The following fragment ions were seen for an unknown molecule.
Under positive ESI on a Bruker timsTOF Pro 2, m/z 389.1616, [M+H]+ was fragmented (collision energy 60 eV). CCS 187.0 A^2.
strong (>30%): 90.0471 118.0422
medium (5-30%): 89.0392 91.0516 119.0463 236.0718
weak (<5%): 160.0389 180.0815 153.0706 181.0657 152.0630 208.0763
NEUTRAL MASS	388.1535
PRECURSOR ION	C22H21N4O3+
FRAGMENTS	236.0718 C15H10NO2+, 90.0471 C7H6+, 89.0392 C7H5+
FORMULA	C22H20N4O3
RDBE	15
GROUPS	amide; nitrile; benzene ring; pyrrolidine
SMILES	Cc1nnc(C2CCCN2C(=O)c2cccc(COc3cccc(C#N)c3)c2)o1
NAME	3-({3-[2-(5-methyl-1,3,4-oxadiazol-2-yl)pyrrolidine-1-carbonyl]phenyl}methoxy)benzonitrile
